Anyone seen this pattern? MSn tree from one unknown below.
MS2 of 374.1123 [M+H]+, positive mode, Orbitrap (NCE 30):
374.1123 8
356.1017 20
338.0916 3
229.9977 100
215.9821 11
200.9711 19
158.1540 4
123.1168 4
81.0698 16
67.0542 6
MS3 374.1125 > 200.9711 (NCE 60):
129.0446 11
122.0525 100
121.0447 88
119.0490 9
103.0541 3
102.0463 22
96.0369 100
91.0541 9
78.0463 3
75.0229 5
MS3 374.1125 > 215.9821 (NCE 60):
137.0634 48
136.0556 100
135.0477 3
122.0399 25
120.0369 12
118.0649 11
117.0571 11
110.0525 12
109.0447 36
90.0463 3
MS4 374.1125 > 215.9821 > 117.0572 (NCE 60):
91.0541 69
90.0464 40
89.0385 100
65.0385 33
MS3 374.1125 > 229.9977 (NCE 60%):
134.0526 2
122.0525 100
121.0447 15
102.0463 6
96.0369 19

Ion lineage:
C17H26BrFNO2+ -(C9H19NO2)-> C8H7BrF+
C17H26BrFNO2+ -(C9H18O2)-> C8H8BrFN+
C17H26BrFNO2+ -(C8H16O2)-> C9H10BrFN+
{"formula": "C17H25BrFNO2", "smiles": "OCC(CNCC(O)c1ccc(F)c(Br)c1)CC1CCCC1"}
